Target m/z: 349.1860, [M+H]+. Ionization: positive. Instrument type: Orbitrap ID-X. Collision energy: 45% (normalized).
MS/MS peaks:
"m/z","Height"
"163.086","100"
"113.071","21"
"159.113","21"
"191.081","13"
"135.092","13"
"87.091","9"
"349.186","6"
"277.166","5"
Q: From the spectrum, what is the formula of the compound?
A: C17H24N4O4
Q: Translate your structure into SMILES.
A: CCOC(=O)N1CCN(C(=O)C2CCc3nn(C)c(=O)cc3C2)CC1
